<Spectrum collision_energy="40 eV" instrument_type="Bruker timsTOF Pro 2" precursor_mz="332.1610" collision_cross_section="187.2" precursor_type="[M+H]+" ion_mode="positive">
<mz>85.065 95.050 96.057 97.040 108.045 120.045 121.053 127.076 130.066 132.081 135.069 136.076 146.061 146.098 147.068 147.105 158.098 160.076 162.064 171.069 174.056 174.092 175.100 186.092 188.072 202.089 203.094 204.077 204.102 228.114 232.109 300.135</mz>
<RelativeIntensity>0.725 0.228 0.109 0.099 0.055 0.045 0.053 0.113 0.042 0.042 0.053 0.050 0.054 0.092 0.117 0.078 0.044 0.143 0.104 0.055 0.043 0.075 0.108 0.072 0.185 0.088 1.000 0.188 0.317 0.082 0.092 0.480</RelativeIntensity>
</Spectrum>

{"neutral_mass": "331.1532", "precursor_ion": "C17H22N3O4+", "fragments": "300.135 C16H18N3O3+, 204.102 C12H14NO2+, 203.094 C12H13NO2+, 95.050 C6H7O+, 85.065 C5H9O+", "neutral_losses": "CH4O (methanol) to 300.135", "formula": "C17H21N3O4", "rdbe": "9", "groups": "amide, methoxy, benzene ring", "smiles": "COCCC1(C(=O)Nc2ccc(OCc3noc(C)n3)cc2)CC1"}
